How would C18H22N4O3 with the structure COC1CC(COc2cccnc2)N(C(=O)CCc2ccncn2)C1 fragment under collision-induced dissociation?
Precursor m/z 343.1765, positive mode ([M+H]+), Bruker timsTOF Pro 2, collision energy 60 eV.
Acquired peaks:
strong (>30%): 107.0611
medium (5-30%): 80.0504 82.0661 119.0610 135.0560 168.1028
weak (<5%): 79.0302 92.0500 114.0919 248.1401
